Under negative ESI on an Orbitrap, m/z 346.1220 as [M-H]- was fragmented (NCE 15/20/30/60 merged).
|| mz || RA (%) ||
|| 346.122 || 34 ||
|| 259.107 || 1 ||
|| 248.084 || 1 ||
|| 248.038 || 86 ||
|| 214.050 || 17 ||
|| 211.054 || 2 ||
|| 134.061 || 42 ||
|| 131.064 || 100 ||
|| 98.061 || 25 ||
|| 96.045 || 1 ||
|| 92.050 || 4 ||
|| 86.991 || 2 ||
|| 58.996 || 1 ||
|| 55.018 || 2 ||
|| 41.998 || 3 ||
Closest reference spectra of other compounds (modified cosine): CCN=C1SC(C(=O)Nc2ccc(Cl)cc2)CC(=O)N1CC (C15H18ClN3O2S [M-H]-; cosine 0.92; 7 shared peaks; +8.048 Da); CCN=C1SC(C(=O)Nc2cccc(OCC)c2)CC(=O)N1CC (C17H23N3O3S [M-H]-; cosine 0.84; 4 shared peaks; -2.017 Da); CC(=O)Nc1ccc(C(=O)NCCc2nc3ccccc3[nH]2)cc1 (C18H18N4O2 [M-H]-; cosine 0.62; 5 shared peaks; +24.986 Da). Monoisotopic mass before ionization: 347.1304. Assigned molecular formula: C17H21N3O3S. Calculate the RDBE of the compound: 9. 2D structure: CCN=C1SC(CC(=O)Nc2ccc(C(C)=O)cc2)C(=O)N1CC.
